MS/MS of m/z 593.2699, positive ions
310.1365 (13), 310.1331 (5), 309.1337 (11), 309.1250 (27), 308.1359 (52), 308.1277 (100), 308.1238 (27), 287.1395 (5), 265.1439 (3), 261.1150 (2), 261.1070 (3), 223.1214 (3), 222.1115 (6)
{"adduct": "[2M+Na]+", "formula": "C14H23NO3S", "precursor_ion": "C28H46N2NaO6S2+", "rdbe": "4", "name": "N-(2-hydroxy-3,3-dimethylbutyl)-2-phenylethane-1-sulfonamide", "smiles": "CC(C)(C)C(O)CNS(=O)(=O)CCc1ccccc1", "instrument": "Bruker timsTOF Pro 2", "collision_energy": "20 eV", "ccs": "237.3"}
